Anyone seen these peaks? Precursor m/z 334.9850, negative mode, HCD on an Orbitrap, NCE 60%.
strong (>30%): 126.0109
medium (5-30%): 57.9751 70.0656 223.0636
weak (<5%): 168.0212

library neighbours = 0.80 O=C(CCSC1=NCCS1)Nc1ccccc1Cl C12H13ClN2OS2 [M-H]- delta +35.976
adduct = [M+Cl]-
neutral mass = 300.0158
candidate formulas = C9H9Cl2F3N4 (-0.1 ppm), C12H13ClN2OS2 (-0.6 ppm), C10H9N2O7P (+2.9 ppm), C15H6F2N2OS (-4.3 ppm); 41 CHNOPSFCl formulas within 5 ppm
formula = C12H13ClN2OS2
rdbe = 7
smiles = O=C(CCSC1=NCCS1)Nc1ccc(Cl)cc1
name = N-(4-chlorophenyl)-3-(4,5-dihydro-1,3-thiazol-2-ylsulfanyl)propanamide
